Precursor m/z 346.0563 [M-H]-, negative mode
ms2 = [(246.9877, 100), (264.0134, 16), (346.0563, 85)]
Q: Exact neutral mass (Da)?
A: 347.0633
Q: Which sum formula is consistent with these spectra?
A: C16H18BrN3O
Q: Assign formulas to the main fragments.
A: 264.0134 C11H11BrN3-, 246.9877 C11H8BrN2-
Q: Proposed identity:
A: N-{1-[4-(4-bromophenyl)-1H-imidazol-2-yl]ethyl}pent-4-enamide
Q: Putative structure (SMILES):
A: C=CCCC(=O)NC(C)c1nc(-c2ccc(Br)cc2)c[nH]1
Q: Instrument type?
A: Bruker timsTOF Pro 2
Q: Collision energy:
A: 20 eV
Q: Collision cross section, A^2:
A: 190.9
